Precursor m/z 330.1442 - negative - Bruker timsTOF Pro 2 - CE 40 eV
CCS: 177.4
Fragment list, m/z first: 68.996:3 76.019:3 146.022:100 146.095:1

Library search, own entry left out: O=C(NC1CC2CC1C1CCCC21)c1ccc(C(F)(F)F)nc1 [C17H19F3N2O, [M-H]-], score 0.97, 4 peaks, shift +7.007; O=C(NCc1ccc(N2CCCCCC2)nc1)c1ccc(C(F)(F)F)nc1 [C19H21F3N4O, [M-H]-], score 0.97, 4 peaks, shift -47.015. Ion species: [M-H]-. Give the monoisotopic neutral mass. 331.1508. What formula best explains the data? C15H20F3N3O2. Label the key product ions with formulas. 146.022 C6H3F3N-, 68.996 CF3-. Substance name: N-[2-methyl-2-(morpholin-4-yl)propyl]-6-(trifluoromethyl)pyridine-3-carboxamide. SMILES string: CC(C)(CNC(=O)c1ccc(C(F)(F)F)nc1)N1CCOCC1.
